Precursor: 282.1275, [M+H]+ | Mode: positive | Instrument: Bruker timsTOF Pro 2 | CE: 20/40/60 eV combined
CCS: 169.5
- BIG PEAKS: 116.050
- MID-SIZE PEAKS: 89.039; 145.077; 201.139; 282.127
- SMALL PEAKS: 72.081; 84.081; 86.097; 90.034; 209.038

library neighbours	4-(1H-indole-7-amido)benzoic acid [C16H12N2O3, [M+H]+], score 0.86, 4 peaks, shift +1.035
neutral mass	281.1198
formula	C13H19N3O2S
smiles	CCCC(N)CNS(=O)(=O)Cc1cccc(C#N)c1
name	N-(2-aminopentyl)-1-(3-cyanophenyl)methanesulfonamide
